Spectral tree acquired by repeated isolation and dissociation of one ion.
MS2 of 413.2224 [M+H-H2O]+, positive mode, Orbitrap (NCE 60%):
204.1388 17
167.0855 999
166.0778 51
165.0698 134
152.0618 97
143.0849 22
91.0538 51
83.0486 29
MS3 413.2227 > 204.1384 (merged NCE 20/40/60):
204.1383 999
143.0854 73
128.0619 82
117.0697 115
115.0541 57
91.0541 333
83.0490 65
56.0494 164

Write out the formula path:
C27H29N2O2+ -(C14H11NO)-> C13H18NO+
1. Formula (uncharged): C27H30N2O3
2. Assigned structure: O=C(NCC(O)(c1ccccc1)C1CCOCC1)NC(c1ccccc1)c1ccccc1
